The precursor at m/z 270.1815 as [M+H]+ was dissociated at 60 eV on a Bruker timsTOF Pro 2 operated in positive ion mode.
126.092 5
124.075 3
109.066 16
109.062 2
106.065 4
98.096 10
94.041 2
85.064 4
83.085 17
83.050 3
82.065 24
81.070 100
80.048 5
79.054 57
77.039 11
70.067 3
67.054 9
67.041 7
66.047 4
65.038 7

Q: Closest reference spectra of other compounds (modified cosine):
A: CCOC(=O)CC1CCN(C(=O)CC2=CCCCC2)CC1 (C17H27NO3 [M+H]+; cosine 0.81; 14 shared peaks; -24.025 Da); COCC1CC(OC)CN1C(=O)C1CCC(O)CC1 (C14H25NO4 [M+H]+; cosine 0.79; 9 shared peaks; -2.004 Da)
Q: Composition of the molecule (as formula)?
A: C13H23N3O3
Q: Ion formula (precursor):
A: C13H24N3O3+
Q: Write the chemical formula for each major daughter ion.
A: 109.066 C7H9O+; 98.096 C6H12N+; 83.085 C6H11+; 82.065 C5H8N+; 81.070 C6H9+; 79.054 C6H7+; 77.039 C6H5+; 67.054 C5H7+
Q: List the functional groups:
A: amide; urea
Q: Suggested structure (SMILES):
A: O1CCCC1CNC(=O)NC1CCCCC1C(N)=O
